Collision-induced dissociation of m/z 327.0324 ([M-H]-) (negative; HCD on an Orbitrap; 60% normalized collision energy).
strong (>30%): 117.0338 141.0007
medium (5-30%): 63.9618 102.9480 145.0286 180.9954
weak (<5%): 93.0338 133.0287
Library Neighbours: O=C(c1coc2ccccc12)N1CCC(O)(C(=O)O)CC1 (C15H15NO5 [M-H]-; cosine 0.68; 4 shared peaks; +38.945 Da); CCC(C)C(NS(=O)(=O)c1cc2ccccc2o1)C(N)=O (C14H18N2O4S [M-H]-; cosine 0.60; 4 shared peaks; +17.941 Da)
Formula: C17H12O5S
Fragments: 180.9954 C8H5O3S-, 145.0286 C9H5O2-, 141.0007 C6H5O2S-, 117.0338 C8H5O-, 63.9618 O2S-
Groups: sulfone; ketone; benzene ring
Smiles: O=C(CS(=O)(=O)c1ccccc1)c1cc2ccccc2oc1=O
